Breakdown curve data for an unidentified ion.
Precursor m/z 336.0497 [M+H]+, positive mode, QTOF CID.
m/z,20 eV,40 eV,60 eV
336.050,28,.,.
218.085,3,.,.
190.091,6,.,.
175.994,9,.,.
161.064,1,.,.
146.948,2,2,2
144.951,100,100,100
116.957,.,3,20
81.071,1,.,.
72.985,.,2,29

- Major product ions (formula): 144.951 C5H2ClOS+, 116.957 C4H2ClS+
- Identify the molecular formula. C13H18ClNO3S2
- What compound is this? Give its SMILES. O=S(C)(=O)C1CCCCC1N(C)C(=O)c1ccc(Cl)s1
